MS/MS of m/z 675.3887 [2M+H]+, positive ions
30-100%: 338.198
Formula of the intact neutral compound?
C19H23N5O
Top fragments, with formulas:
338.198 C19H24N5O+
Instrument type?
Bruker timsTOF Pro 2
Which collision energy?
40 eV
Collision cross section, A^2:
256.1
